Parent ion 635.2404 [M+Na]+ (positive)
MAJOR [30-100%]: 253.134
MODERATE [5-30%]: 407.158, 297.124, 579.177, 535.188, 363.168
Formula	C32H40N2O8S
Fragments	579.177 C28H32N2NaO8S+; 535.188 C27H32N2NaO6S+; 363.168 C20H24N2NaO3+
Smiles	c1(S(=O)(=O)OCCOCCOCCOc2ccc(C=Cc3ccc(N(C)C(=O)OC(C)(C)C)cc3)cn2)ccc(C)cc1
Instrument	Orbitrap ID-X
Collision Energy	NCE 20/30/60 merged
